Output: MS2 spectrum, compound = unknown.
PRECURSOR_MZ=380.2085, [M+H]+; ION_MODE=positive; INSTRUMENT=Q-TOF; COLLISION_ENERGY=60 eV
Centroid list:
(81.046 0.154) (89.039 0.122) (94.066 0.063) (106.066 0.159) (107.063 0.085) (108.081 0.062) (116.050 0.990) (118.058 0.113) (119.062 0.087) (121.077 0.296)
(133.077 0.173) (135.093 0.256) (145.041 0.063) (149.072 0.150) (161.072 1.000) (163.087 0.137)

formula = C21H25N5O2
smiles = N#Cc1ccc(CNCC2CCn3ncc(C(=O)N4CCOCC4)c3C2)cc1
